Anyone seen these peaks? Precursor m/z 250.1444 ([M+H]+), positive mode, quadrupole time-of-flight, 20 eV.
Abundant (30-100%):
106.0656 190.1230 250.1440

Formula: C14H19NO3
Fragments: 190.1230 C12H16NO+; 106.0656 C7H8N+
Smiles: COC(=O)Cc1ccc(NC(=O)CC(C)C)cc1
